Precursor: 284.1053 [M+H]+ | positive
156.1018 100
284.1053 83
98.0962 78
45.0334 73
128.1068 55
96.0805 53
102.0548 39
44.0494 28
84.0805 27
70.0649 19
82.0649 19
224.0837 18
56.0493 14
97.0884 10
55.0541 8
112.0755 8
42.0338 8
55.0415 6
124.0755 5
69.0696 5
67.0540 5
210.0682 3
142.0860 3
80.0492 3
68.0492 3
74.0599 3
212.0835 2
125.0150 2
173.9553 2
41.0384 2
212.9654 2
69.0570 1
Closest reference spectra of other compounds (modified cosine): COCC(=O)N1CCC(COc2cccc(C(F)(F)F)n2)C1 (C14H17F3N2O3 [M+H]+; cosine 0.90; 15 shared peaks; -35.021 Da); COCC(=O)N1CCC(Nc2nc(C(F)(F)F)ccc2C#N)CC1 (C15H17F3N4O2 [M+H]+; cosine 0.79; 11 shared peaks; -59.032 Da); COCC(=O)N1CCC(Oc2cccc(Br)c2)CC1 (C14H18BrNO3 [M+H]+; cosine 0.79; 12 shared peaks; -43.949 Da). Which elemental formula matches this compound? C14H18ClNO3. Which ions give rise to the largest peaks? 156.1018 C8H14NO2+; 128.1068 C7H14NO+; 98.0962 C6H12N+; 96.0805 C6H10N+; 45.0334 C2H5O+. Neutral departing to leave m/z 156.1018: C6H5ClO. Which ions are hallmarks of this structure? 84.0805 = tetrahydropyridinium (piperidine type). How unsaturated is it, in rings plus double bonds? 6. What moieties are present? amide; methoxy; benzene ring; piperidine; aryl chloride. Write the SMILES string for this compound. COCC(=O)N1CCC(Oc2ccccc2Cl)CC1. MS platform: Orbitrap ID-X. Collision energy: merged NCE 20/30/60.
